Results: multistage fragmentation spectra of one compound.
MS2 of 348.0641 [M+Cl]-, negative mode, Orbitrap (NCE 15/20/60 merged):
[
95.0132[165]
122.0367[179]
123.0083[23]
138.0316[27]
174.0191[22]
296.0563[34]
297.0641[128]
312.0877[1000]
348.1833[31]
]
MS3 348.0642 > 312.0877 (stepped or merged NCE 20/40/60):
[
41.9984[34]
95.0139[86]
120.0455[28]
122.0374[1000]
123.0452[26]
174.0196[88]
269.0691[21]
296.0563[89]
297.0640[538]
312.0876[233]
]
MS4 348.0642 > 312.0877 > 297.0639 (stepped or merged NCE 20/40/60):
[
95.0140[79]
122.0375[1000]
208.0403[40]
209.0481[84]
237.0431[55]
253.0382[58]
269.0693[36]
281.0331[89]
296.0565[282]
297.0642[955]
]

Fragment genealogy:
C17H15ClNO5- -(ClH)-> C17H14NO5- -(CH3)-> C16H11NO5-
{"formula": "C17H15NO5", "name": "3,5-dimethoxy-N-(1-oxo-1,3-dihydro-2-benzofuran-5-yl)benzamide", "smiles": "c1(OC)cc(OC)cc(C(=O)Nc2ccc3c(c2)COC3=O)c1"}
